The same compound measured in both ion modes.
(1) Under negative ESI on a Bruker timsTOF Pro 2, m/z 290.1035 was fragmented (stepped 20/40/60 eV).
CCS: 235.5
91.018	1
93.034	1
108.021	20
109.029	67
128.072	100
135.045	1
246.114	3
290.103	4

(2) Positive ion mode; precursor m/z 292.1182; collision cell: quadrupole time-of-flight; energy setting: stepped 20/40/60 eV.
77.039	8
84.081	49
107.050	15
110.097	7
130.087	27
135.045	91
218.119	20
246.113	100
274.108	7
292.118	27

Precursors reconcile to 291.1108 from 290.1035 as [M-H]-, 291.1109 from 292.1182 as [M+H]+.
Assigned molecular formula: C15H17NO5. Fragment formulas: from the [M-H]- precursor, 246.114 C14H16NO3-; 128.072 C6H10NO2-; 109.029 C6H5O2-; 108.021 C6H4O2-. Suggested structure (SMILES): O=C(O)C1CCCCN1C(=O)C1COc2ccccc2O1.
